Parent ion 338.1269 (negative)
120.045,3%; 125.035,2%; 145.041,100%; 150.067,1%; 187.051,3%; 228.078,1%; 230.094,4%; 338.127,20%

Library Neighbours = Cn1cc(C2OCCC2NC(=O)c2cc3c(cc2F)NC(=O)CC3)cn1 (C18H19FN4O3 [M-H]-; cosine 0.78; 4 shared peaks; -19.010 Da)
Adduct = [M-H]-
Formula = C17H17N5O3
Smiles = Cc1cc(C(=O)N2CCOCC2c2noc(-c3ccccc3)n2)[nH]n1
Instrument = Bruker timsTOF Pro 2
Collision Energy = 20 eV
Ccs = 188.9
